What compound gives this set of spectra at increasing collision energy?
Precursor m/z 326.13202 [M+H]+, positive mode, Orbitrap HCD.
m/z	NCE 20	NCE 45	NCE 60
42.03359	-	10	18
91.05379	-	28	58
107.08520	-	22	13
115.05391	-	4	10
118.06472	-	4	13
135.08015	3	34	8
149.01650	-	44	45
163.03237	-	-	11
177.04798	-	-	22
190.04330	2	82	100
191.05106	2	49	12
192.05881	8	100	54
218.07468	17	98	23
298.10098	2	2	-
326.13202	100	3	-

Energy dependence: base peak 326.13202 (C18H20N3OS+) at low CE -> 190.04330 (C9H8N3S+) at high CE.
Formula: C18H19N3OS
Name: 2-methylphenyl2-[(5-methyl-4-phenyl-4H-1,2,4-triazol-3-yl)thio]ethylether
Smiles: Cc1ccccc1OCCSc1nnc(C)n1-c1ccccc1
